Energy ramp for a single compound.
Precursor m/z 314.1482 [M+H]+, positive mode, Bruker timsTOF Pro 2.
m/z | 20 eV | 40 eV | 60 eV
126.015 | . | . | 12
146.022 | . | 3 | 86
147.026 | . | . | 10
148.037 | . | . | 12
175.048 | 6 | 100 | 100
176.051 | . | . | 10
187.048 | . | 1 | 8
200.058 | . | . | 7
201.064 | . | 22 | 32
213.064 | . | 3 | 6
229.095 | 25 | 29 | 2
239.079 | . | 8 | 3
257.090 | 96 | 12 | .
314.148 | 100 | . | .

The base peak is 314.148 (C15H19F3N3O+) when the collision energy is low and 175.048 (C7H6F3N2+) when it is high.
{"fragments": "257.090 C12H12F3N2O+, 229.095 C11H12F3N2+, 201.064 C9H8F3N2+, 175.048 C7H6F3N2+, 148.037 C6H5F3N+, 146.022 C6H3F3N+, 126.015 C6H2F2N+", "formula": "C15H18F3N3O", "smiles": "O=C(NC1CC1)C1CCN(c2cc(C(F)(F)F)ccn2)CC1"}
